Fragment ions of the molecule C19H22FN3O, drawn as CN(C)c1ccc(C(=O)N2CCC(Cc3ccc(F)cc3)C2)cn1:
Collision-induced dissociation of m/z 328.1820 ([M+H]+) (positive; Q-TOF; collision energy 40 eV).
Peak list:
mz_values = [106.0292, 108.0447, 109.0454, 135.0558, 149.0716, 151.0869, 178.0980, 328.1828]
intensity_values = [5, 6, 6, 22, 8, 100, 26, 39]
assignment = ["C6H4NO+", "C6H6NO+", "C7H6F+", "C7H7N2O+", "C8H9N2O+", "C8H11N2O+", "C9H12N3O+", "C19H23FN3O+"]
Ion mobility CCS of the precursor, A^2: 178.8
